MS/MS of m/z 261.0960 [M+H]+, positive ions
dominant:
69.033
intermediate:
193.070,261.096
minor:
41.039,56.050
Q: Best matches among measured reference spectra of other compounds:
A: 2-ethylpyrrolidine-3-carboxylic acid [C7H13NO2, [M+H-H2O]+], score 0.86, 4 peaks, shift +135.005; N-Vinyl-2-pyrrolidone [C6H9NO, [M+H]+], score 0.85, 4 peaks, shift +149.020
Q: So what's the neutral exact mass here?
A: 260.0885
Q: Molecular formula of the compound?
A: C10H11F3N4O
Q: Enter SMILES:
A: O=C(C1CC1)N1CCn2c(nnc2C(F)(F)F)C1
Q: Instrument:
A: Orbitrap ID-X
Q: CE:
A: 30% (normalized)
